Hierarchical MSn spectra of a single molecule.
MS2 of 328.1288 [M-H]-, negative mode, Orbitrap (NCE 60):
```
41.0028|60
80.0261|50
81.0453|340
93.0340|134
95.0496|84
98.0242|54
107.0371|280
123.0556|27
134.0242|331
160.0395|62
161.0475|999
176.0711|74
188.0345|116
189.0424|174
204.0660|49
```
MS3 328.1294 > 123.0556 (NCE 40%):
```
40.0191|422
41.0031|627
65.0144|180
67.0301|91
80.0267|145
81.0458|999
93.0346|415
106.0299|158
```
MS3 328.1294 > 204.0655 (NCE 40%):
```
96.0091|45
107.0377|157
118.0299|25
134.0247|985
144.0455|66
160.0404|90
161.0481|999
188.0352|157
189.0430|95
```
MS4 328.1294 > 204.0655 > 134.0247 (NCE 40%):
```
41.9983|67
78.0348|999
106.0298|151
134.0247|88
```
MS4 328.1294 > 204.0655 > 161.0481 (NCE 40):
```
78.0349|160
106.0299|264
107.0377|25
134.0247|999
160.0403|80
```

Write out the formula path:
C17H18N3O4- -(C11H11NO3)-> C6H7N2O-
C17H18N3O4- -(C6H8N2O)-> C11H10NO3- -(C4H6O)-> C7H4NO2-
C17H18N3O4- -(C6H8N2O)-> C11H10NO3- -(C2H3O)-> C9H7NO2-
FORMULA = C17H19N3O4
SMILES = COc1ccc(NC(=O)CCC(=O)NN=Cc2ccc(C)o2)cc1
